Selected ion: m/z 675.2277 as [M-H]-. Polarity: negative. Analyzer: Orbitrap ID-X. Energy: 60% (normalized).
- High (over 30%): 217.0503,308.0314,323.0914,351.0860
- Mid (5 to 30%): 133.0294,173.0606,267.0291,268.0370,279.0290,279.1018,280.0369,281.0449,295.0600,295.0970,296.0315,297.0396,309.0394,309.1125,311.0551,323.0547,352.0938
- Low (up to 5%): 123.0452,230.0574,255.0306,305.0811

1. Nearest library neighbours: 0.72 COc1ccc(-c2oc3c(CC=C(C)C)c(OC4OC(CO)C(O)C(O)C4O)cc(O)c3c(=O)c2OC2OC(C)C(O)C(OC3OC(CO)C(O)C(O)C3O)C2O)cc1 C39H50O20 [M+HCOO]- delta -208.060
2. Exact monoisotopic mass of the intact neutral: 676.2367
3. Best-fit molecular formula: C33H40O15
4. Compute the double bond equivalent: 14
5. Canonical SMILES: COc1ccc(-c2oc3c(CC=C(C)C)c(O)cc(O)c3c(=O)c2OC2OC(C)C(O)C(O)C2OC2OC(CO)C(O)C(O)C2O)cc1
6. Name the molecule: Sagittatoside A
